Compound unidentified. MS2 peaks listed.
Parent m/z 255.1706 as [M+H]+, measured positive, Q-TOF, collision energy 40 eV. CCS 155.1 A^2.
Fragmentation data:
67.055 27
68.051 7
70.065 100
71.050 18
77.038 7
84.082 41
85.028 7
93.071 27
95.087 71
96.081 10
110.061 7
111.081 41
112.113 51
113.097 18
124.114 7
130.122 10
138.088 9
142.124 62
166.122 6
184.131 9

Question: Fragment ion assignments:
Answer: 142.124 C8H16NO+, 95.087 C7H11+, 70.065 C4H8N+
Question: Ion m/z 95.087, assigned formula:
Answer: C7H11+
Question: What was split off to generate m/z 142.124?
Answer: C5H7NO2
Question: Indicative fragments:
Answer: 70.065 = pyrrolinium (proline/pyrrolidine immonium)
Question: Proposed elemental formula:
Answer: C13H22N2O3
Question: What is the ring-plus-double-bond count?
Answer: 4
Question: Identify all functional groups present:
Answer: amide, alcohol, pyrrolidine
Question: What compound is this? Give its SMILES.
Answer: CC(=O)N1CC(C(=O)N2CCCC2CCCO)C1
